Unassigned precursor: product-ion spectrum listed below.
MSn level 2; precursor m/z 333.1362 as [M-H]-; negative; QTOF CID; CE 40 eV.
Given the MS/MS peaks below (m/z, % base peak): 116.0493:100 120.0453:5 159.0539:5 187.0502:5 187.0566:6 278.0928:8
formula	C19H18N4O2
groups	amide, benzene ring, pyrazole
smiles	CC(NC(=O)c1ccc(C(N)=O)cc1)c1ccccc1-n1cccn1
